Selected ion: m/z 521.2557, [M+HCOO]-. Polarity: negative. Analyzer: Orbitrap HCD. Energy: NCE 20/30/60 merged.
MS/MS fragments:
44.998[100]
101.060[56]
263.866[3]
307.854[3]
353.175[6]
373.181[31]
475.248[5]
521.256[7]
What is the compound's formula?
C27H37FO6
Chemical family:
Hydroxysteroids
Elucidated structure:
CCCCC(=O)OC1(C(=O)CO)C(C)CC2C3CCC4=CC(=O)C=CC4(C)C3(F)C(O)CC21C
Compound:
Betamethasone valerate
